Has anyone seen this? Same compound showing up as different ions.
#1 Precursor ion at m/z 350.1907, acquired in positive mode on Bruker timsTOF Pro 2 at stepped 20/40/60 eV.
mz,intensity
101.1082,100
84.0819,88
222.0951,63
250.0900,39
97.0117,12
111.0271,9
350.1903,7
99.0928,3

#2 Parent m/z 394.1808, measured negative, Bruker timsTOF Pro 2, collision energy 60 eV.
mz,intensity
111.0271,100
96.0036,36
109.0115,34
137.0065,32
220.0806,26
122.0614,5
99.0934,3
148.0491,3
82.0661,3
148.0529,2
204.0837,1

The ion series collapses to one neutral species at 349.1834 from 350.1907 as [M+H]+, 349.1826 from 394.1808 as [M+HCOO]-.
- Suggest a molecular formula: C18H27N3O2S
- Interpreted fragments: from the [M+HCOO]- precursor, 220.0806 C12H14NOS-, 137.0065 C7H5OS-, 111.0271 C6H7S-, 109.0115 C6H5S-, 96.0036 C5H4S-
- Can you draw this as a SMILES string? CN1CCN(C(=O)C2(NC(=O)CCc3ccsc3)CCCC2)CC1
